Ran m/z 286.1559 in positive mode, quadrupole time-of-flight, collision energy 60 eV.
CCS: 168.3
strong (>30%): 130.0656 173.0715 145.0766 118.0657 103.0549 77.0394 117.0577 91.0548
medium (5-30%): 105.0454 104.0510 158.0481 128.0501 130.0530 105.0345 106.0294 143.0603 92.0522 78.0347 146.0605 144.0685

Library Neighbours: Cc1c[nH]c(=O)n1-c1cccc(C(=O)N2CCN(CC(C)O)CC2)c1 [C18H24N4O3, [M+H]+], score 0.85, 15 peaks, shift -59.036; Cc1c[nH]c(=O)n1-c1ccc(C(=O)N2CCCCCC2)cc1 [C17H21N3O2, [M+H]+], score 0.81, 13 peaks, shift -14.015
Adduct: [M+H]+
Neutral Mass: 285.1477
Formula: C16H19N3O2
Precursor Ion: C16H20N3O2+
Fragments: 173.0715 C10H9N2O+; 145.0766 C9H9N2+; 130.0656 C9H8N+; 118.0657 C8H8N+; 77.0394 C6H5+
Diagnostic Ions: 105.0345 = benzoyl; 77.0394 = phenyl
Smiles: Cc1c[nH]c(=O)n1-c1cccc(C(=O)N2CCCCC2)c1
